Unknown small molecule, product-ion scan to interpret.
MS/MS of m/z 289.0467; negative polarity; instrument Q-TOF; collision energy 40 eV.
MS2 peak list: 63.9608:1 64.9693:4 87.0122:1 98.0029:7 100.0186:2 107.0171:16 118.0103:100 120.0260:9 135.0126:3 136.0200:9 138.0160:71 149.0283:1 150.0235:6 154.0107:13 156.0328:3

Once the [M-H]- adduct is accounted for, M = 289.0467 + 1.0073 = 290.0540 Da.
Accurate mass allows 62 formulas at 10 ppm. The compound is C11H12F2N2O3S (+1.1 ppm, 6 rings plus double bonds).
Going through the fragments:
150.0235 C4H8NO3S-, loss of C7H3F2N
138.0160 C7H2F2N-, loss of C4H9NO3S
135.0126 C4H7O3S-, loss of C7H4F2N2
120.0260 C7H3FN-, loss of C4H8FNO3S
118.0103 C7HFN-, loss of C4H10FNO3S
107.0171 C3H7O2S-, loss of C8H4F2N2O
98.0029 C7N-, loss of C4H11F2NO3S
64.9693 HO2S-, loss of C11H10F2N2O
Cleavage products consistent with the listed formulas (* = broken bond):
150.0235 *S(=O)(=O)NC(CC)CO
138.0160 *c1c(F)cc(C#N)cc1F
Identified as c1(S(=O)(=O)NC(CC)CO)c(F)cc(C#N)cc1F (molecular formula C11H12F2N2O3S).
